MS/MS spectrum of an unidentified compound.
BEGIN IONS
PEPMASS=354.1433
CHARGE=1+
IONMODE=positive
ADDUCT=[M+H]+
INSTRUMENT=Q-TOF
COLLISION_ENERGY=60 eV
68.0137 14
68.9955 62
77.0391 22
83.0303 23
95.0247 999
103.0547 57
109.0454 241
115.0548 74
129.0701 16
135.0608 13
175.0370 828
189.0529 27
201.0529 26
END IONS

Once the [M+H]+ adduct is accounted for, M = 354.1433 - 1.0073 = 353.1360 Da.
For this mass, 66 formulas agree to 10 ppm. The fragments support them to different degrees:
C12H16FN9O3 0.0 ppm, 100%
C14H19F4N3O3 -0.7 ppm, 99%
C18H22F2NO2P +1.1 ppm, 100%
C17H18F3N3O2 +2.6 ppm, 100%
C10H21FN7O4P -4.7 ppm, 100%
Tie-break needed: C17H18F3N3O2 = C12H16FN9O3 on fragment coverage. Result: C17H18F3N3O2 (+2.6 ppm, RDBE 9).
Going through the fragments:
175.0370 C8H6F3O+, loss of C9H13N3O
103.0547 C8H7+, loss of C9H12F3N3O2
68.9955 CF3+, loss of C16H19N3O2
Structural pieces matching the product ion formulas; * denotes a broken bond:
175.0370 *Cc1ccc(OC(F)(F)F)cc1
68.9955 *C(F)(F)F
Identification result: 4-(2-methyl-2-{[4-(trifluoromethoxy)phenyl]methyl}pyrrolidine-1-carbonyl)-1H-pyrazole (C17H18F3N3O2) with SMILES CC1(Cc2ccc(OC(F)(F)F)cc2)CCCN1C(=O)c1cn[nH]c1.
